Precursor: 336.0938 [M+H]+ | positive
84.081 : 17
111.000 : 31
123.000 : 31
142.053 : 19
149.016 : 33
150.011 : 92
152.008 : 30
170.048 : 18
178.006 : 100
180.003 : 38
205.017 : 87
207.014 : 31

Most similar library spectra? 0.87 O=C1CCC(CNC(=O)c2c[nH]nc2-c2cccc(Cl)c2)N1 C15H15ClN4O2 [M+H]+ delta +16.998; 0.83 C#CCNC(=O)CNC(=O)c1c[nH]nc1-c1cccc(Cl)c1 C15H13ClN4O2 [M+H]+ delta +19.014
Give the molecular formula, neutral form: C16H18ClN3OS
Which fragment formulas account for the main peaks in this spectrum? 205.017 C10H6ClN2O+; 142.053 C9H6N2+; 111.000 C6H4Cl+; 84.081 C5H10N+
How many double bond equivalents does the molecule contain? 9
2D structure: CSCC1CCN(C(=O)c2c[nH]nc2-c2ccccc2Cl)C1
MS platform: Bruker timsTOF Pro 2
Which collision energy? 60 eV
CCS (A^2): 175.2
